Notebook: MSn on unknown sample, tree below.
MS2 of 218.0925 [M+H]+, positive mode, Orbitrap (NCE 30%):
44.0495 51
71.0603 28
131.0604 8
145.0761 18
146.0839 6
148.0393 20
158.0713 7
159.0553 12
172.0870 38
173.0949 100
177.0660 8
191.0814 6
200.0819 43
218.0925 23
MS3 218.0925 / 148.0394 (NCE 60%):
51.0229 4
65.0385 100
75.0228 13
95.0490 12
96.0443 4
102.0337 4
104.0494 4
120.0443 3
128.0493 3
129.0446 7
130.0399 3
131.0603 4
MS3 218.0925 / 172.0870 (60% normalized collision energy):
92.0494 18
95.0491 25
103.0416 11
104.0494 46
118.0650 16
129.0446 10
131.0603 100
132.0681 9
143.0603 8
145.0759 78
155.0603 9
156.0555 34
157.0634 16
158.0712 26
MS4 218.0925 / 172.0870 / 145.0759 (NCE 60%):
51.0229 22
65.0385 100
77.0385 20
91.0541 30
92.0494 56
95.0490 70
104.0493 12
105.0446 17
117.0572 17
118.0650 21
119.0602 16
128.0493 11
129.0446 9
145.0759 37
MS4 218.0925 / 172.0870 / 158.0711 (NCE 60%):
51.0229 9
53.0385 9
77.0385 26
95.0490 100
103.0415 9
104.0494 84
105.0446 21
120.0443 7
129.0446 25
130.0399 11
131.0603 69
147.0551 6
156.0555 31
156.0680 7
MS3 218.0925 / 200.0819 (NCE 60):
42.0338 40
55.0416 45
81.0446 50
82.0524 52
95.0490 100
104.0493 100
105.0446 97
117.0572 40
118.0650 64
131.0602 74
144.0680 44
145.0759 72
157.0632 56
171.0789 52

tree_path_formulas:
C11H12N3O2+, minus CH2O2 gives C10H10N3+, minus CHN gives C9H9N2+
C11H12N3O2+, minus CH2O2 gives C10H10N3+, minus CH2 gives C9H8N3+
C11H12N3O2+, minus H2O gives C11H10N3O+
- Formula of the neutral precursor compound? C11H11N3O2
- Top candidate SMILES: Cn1cc(Nc2cccc(C(=O)O)c2)cn1
